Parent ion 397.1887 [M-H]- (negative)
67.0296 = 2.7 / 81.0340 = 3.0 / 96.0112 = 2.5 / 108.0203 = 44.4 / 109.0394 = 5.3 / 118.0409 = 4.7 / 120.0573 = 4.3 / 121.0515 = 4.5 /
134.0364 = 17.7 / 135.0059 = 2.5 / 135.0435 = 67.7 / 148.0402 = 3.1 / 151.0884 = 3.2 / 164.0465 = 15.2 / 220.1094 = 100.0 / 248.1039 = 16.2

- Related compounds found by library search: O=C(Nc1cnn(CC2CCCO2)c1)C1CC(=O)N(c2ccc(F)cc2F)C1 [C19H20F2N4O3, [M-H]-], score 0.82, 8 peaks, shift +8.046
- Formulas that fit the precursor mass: C13H28ClFN8O3 (+0.7 ppm), C21H26N4O4 (+1.4 ppm), C21H34O3S2 (+2.6 ppm), C16H35ClN4OS2 (+4.8 ppm); 89 CHNOPSFCl formulas within 10 ppm
- Which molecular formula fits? C21H26N4O4
- Which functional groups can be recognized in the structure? amide, lactam, methoxy, benzene ring, pyrazole
- Structure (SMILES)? COc1ccc(C)cc1N1CC(C(=O)Nc2cnn(CC3CCCO3)c2)CC1=O
- Instrument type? Bruker timsTOF Pro 2
- Which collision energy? 60 eV
- CCS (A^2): 208.7
